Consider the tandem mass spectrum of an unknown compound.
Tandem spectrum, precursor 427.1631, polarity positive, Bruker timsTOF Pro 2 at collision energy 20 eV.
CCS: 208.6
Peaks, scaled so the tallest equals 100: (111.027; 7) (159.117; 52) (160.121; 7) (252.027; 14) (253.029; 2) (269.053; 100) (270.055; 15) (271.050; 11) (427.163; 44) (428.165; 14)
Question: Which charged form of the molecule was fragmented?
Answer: [M+H]+
Question: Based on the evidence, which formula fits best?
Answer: C22H26N4OS2
Question: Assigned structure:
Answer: CC(NC(=O)CSc1nncn1CCc1cccs1)c1ccc2c(c1)CCCC2
